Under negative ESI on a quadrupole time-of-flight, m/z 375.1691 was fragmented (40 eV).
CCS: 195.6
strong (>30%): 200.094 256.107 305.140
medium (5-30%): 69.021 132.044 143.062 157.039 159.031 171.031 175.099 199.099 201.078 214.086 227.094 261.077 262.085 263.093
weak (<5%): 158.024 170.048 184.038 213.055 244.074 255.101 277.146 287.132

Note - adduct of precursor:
[M-H]-
Formula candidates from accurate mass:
C19H20N8O (+1.0 ppm), C24H22F2N2 (+3.4 ppm), C21H26F2N2S (-5.6 ppm), C15H30F2O6S (+8.7 ppm); 79 CHNOPSFCl formulas within 10 ppm
Proposed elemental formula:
C19H20N8O
Main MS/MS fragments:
305.140 C18H17N4O-; 261.077 C15H9N4O-; 227.094 C12H11N4O-; 200.094 C10H10N5-; 199.099 C11H11N4-; 175.099 C9H11N4-; 159.031 C7H3N4O-; 69.021 CHN4-
Output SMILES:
c12cnn(C(C)C)c1ncc(NC(=O)C(Cc1ccccc1)n1cnnn1)c2
